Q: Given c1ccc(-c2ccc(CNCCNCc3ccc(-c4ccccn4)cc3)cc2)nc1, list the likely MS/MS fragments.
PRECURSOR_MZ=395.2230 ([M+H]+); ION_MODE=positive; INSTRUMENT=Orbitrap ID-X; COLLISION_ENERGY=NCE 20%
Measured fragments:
major [> 30 %] | 211.123 [C14H15N2+] / 168.081 [C12H10N+]
moderate [5–30 %] | 395.223 [C26H27N4+] / 226.134 [C14H16N3+] / 185.107 [C12H13N2+]
